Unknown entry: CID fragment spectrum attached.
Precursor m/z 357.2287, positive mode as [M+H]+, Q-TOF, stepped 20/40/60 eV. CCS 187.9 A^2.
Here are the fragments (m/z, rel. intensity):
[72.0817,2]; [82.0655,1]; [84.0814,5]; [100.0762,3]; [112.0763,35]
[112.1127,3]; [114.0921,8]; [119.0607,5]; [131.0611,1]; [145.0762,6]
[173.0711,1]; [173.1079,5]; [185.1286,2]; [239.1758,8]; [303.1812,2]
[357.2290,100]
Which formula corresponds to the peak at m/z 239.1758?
C13H23N2O2+
Loss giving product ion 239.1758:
C7H6N2
What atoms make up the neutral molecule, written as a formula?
C20H28N4O2
Total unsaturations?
9
Output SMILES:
C(C1CC1)N(CC1CN(C)CCO1)C(=O)C(C)n1cnc2ccccc21
